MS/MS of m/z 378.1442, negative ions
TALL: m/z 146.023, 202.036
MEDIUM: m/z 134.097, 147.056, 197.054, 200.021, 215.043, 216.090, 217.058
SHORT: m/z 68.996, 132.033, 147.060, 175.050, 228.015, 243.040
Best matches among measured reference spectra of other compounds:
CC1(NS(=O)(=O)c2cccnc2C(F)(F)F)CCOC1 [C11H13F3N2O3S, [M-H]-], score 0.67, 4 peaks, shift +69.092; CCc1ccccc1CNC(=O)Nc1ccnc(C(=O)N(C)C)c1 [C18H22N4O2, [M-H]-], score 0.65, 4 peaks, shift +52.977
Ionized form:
[M-H]-
Molecule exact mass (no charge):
379.1508
Candidate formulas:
C14H26N3O7P (+1.7 ppm), C19H20F3N3O2 (+1.9 ppm), C13H25N5O6S (-2.8 ppm), C12H26FNO11 (+6.6 ppm); 94 CHNOPSFCl formulas within 10 ppm
What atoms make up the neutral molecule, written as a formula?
C19H20F3N3O2
Structure, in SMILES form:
FC(F)(F)c1ccc(C(=O)N(C)CC(=O)Nc2c(C)cc(C)cc2C)cn1
Instrument:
Bruker timsTOF Pro 2
Collision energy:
40 eV
CCS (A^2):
189.2
